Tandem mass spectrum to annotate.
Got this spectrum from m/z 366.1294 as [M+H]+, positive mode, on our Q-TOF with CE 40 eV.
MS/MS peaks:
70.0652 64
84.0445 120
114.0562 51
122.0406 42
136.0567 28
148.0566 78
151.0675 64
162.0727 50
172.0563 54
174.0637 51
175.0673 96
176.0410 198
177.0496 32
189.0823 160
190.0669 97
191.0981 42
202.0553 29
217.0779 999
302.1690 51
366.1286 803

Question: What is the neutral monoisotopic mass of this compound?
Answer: 365.1209
Question: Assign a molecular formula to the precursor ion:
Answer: C17H21FN3O3S+
Question: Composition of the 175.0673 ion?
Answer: C10H8FN2+
Question: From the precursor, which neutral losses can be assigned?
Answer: O2S (sulfur dioxide) to 302.1690
Question: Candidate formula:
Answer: C17H20FN3O3S
Question: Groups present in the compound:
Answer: amide; benzene ring; pyrazole; aryl fluoride
Question: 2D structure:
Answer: Cc1nn(-c2ccc(F)cc2)c(C)c1C(=O)N1CCS(=O)(=O)C(C)C1
